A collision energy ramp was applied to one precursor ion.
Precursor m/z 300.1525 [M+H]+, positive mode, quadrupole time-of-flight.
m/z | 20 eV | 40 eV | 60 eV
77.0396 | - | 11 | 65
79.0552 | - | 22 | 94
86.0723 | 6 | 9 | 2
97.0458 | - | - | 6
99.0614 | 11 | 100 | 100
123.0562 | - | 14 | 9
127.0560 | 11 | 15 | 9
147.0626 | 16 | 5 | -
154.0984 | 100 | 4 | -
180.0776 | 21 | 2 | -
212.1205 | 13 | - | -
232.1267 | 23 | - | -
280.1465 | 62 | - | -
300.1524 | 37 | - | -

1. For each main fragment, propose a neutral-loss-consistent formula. 280.1465 C14H19FN3O2+; 232.1267 C10H16F2N3O+; 180.0776 C8H10N3O2+; 147.0626 C7H9F2O+; 99.0614 C6H8F+
2. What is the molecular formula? C14H19F2N3O2
3. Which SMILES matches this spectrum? CN(Cc1noc(C2CC2)n1)C(=O)C1CCCCC1(F)F
4. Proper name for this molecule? N-[(5-cyclopropyl-1,2,4-oxadiazol-3-yl)methyl]-2,2-difluoro-N-methylcyclohexane-1-carboxamide
